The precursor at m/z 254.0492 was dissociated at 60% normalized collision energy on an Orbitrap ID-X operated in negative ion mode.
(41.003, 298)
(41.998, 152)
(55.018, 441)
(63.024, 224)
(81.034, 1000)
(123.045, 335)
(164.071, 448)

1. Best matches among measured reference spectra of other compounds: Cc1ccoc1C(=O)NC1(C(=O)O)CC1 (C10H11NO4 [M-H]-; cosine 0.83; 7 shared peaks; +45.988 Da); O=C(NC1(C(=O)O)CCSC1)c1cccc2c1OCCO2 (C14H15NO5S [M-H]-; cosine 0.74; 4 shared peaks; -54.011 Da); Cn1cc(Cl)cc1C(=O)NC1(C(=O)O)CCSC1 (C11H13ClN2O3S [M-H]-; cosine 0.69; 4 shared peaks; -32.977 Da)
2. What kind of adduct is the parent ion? [M-H]-
3. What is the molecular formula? C11H13NO4S
4. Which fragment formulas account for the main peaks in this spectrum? 164.071 C9H10NO2-, 81.034 C5H5O-, 55.018 C3H3O-
5. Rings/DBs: 6
6. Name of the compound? 3-(3-Methylfuran-2-carboxamido)tetrahydrothiophene-3-carboxylic acid
7. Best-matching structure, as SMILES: Cc1ccoc1C(=O)NC1(C(=O)O)CCSC1
